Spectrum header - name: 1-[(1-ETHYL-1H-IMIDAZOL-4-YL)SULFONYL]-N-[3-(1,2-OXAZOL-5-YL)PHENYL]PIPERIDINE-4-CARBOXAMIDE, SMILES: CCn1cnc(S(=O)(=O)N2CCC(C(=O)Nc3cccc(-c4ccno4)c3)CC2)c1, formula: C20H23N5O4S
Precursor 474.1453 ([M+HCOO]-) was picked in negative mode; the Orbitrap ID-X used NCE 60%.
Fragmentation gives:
63.962, 4
77.965, 6
95.061, 5
117.045, 8
146.002, 19
159.023, 24
159.055, 37
174.033, 100
